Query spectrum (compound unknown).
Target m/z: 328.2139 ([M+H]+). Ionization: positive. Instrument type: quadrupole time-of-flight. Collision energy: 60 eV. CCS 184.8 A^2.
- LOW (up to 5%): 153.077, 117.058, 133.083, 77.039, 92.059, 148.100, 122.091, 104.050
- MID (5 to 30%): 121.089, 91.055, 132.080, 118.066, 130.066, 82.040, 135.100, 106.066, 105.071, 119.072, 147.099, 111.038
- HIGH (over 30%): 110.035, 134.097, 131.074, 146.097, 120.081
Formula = C18H25N5O
Smiles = CN1CCN(C(=O)Nc2cnn(C(C)(C)C)c2)Cc2ccccc21
